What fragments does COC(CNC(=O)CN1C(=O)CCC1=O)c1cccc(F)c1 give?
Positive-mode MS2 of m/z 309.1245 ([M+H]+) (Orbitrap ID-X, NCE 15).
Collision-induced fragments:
MZ: 112.039; RelativeIntensity: 22; ann: C5H6NO2+
MZ: 130.049; RelativeIntensity: 5
MZ: 138.071; RelativeIntensity: 32; ann: C8H9FN+
MZ: 140.034; RelativeIntensity: 57; ann: C6H6NO3+
MZ: 259.088; RelativeIntensity: 3; ann: C14H12FN2O2+
MZ: 277.098; RelativeIntensity: 100; ann: C14H14FN2O3+
MZ: 309.124; RelativeIntensity: 3; ann: C15H18FN2O4+
